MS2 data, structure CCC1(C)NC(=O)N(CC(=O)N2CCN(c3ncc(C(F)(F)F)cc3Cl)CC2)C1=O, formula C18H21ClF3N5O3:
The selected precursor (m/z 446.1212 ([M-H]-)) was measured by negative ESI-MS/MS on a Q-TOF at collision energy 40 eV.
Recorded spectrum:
- BIG PEAKS [> 30 %]: 224.105, 264.053
- MID-SIZE PEAKS [5–30 %]: 181.062, 194.995, 195.065
- SMALL PEAKS [≤ 5 %]: 125.036, 125.071, 138.056, 141.067, 153.067, 155.082, 181.098, 208.002, 224.039, 446.122
